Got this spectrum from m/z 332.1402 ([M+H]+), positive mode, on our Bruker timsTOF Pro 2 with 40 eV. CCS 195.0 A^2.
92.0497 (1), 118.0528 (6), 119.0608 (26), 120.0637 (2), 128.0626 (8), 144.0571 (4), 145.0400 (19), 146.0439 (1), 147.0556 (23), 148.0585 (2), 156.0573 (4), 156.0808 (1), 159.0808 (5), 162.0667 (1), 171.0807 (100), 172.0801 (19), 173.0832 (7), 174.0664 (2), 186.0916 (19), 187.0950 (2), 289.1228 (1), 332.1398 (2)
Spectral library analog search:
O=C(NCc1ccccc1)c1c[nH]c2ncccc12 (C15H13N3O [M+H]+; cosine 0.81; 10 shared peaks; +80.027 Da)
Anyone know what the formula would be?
C20H17N3O2
Precursor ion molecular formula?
C20H18N3O2+
Assigned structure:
COc1ccc2cc(CNC(=O)c3c[nH]c4ncccc34)ccc2c1
